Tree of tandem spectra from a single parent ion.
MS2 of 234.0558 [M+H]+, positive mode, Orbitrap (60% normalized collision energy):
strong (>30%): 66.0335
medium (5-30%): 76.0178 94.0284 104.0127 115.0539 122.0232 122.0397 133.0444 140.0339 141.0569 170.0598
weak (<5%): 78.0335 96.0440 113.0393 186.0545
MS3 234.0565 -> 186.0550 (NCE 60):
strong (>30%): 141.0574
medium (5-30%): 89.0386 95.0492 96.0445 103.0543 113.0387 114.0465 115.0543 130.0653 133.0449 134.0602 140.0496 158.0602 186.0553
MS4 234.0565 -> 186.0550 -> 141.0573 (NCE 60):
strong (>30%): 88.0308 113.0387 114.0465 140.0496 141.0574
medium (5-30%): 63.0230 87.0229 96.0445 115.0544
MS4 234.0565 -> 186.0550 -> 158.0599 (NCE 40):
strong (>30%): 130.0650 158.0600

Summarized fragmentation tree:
C12H9FNO3+ -(CHFO)-> C11H8NO2+ -(CHO2)-> C10H7N+
C12H9FNO3+ -(CHFO)-> C11H8NO2+ -(CO)-> C10H8NO+
Formula	C12H8FNO3
Smiles	O=C(O)c1ccnc(Oc2ccccc2F)c1
